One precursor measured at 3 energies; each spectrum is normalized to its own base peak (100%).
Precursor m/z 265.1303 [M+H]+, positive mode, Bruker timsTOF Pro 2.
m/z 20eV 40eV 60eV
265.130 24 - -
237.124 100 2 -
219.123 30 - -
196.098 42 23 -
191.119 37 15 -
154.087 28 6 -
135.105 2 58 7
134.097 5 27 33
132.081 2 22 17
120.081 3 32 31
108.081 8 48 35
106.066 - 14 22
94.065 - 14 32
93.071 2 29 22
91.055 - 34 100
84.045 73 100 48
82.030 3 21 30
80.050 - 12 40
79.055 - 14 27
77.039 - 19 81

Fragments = 219.123 C11H15N4O+, 154.087 C8H12NO2+, 132.081 C9H10N+, 120.081 C8H10N+, 108.081 C7H10N+, 106.066 C7H8N+, 94.065 C6H8N+, 93.071 C7H9+
Formula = C12H16N4O3
Smiles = n1(C)cc(C(=O)N2CCC3(C(=O)O)CCCC23)nn1
